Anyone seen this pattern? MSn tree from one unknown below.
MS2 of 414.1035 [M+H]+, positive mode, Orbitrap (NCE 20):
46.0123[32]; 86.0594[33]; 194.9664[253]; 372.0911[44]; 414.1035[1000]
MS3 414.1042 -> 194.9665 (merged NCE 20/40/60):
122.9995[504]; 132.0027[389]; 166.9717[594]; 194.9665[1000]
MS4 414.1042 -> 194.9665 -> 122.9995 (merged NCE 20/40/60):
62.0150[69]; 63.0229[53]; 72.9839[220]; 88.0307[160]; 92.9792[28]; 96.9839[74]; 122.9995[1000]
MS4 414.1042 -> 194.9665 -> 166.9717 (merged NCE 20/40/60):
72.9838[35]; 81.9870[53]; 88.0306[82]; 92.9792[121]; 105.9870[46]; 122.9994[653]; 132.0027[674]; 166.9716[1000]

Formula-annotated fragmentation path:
C21H21ClN3O2S+ -(C12H17N3O)-> C9H4ClOS+ -(CO)-> C8H4ClS+
Which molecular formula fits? C21H20ClN3O2S. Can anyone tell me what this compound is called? N-[2-(4-acetyl-1-piperazinyl)phenyl]-3-chloro-1-benzothiophene-2-carboxamide. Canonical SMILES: CC(=O)N1CCN(c2ccccc2NC(=O)c2sc3ccccc3c2Cl)CC1.
